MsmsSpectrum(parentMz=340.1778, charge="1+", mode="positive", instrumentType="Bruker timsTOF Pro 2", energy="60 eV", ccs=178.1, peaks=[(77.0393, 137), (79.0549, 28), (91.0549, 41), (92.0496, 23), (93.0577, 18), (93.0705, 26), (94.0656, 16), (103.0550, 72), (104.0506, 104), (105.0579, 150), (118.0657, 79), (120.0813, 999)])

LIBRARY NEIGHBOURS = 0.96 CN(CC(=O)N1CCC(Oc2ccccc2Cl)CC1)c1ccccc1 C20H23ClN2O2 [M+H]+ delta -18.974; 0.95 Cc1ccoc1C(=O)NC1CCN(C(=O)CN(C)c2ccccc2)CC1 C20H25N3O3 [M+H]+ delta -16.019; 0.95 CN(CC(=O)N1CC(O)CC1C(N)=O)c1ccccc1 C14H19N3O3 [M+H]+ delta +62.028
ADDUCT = [M+H]+
FORMULA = C18H21N5O2
FRAGMENTS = 120.0813 C8H10N+, 118.0657 C8H8N+, 105.0579 C7H7N+, 104.0506 C7H6N+, 77.0393 C6H5+
SMILES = Cc1nc(C#N)c(N2CCN(C(=O)CN(C)c3ccccc3)CC2)o1
